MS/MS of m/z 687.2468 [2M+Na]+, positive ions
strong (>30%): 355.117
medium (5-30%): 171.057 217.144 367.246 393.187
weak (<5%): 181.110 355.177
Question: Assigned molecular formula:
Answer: C16H17FN4O3
Question: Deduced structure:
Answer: C1(C(=O)O)CC(NC(=O)c2ccc(C)c(F)c2)C(n2ccnn2)C1
Question: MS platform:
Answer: Bruker timsTOF Pro 2
Question: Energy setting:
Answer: 60 eV
Question: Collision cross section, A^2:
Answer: 257.0
